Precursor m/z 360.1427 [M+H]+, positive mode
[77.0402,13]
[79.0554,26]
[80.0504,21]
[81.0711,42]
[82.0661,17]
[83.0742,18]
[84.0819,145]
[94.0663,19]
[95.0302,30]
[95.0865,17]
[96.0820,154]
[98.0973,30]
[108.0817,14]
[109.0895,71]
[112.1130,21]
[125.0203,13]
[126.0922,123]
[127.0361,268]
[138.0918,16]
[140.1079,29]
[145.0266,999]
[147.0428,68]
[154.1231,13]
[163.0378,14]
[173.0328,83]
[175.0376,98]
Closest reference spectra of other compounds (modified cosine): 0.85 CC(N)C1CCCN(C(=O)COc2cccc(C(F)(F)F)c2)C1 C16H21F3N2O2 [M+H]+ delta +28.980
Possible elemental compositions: C17H20F3NO4 (+2.7 ppm), C15H22F5NOS (+3.3 ppm), C15H25N3O3S2 (+4.7 ppm), C15H28ClF2NS2 (+9.6 ppm); 71 CHNOPSFCl formulas within 10 ppm
Which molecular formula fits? C17H20F3NO4
Peak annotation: 175.0376 C8H6F3O+; 147.0428 C7H6F3+; 145.0266 C7H4F3+; 126.0922 C7H12NO+; 109.0895 C7H11N+; 96.0820 C6H10N+; 84.0819 C5H10N+; 81.0711 C6H9+
Q: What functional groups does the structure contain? carboxylic acid; amide; benzene ring; piperidine; trifluoromethyl
Proposed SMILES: OC(=O)CCC1CCCN(C(=O)COc2cccc(C(F)(F)F)c2)C1
Which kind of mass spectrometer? Bruker timsTOF Pro 2
Collision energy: 60 eV
CCS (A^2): 177.8
